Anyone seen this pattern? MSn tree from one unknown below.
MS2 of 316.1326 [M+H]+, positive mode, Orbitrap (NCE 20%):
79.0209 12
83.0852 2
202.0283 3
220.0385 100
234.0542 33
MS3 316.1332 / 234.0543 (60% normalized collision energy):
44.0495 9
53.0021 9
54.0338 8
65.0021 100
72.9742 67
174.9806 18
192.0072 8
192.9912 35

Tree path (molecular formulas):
C13H22N3O4S+, minus C6H10 gives C7H12N3O4S+
Question: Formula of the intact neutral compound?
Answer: C13H21N3O4S
Question: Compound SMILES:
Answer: CCN(C1CCCCC1)S(=O)(=O)c1cc(C(=O)OC)n[nH]1
